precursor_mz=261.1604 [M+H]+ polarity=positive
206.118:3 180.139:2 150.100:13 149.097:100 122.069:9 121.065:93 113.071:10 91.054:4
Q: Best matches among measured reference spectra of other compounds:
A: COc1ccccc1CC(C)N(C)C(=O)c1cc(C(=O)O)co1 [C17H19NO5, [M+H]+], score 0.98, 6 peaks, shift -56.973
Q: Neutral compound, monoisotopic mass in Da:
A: 260.1525
Q: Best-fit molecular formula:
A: C15H20N2O2
Q: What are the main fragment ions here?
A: 149.097 C10H13O+; 121.065 C8H9O+; 113.071 C5H9N2O+
Q: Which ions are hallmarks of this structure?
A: 91.054 = benzyl/tropylium
Q: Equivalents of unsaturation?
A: 7
Q: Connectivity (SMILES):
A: C#CCNC(=O)N(C)C(C)Cc1ccccc1OC
Q: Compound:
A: 1-[1-(2-methoxyphenyl)propan-2-yl]-1-methyl-3-(prop-2-yn-1-yl)urea
Q: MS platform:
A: Bruker timsTOF Pro 2
Q: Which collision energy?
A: 20 eV
Q: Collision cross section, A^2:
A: 157.1
